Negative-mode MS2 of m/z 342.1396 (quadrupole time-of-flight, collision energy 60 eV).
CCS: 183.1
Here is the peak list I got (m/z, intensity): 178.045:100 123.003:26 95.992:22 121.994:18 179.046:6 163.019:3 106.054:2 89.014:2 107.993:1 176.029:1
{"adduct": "[M-H]-", "neutral_mass": "343.1467", "precursor_ion": "C17H20N5OS-", "formula": "C17H21N5OS", "smiles": "CCc1nc(NCC2CCOC2c2ccnn2C)c2ccsc2n1"}
